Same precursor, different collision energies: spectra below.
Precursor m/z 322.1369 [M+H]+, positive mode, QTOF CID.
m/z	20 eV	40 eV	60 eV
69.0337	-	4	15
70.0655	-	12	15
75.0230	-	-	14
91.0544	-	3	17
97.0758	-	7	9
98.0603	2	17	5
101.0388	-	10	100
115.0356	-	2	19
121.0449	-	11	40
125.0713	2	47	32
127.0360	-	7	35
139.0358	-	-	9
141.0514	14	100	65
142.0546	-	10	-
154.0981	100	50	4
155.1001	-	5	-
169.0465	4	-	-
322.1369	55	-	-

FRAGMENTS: 141.0514 C8H7F2+, 127.0360 C7H5F2+, 125.0713 C6H9N2O+, 121.0449 C8H6F+, 115.0356 C6H5F2+, 101.0388 C8H5+, 98.0603 C5H8NO+, 91.0544 C7H7+
FORMULA: C16H17F2N3O2
SMILES: Cc1noc(C2CCN(C(=O)CCc3cccc(F)c3F)C2)n1
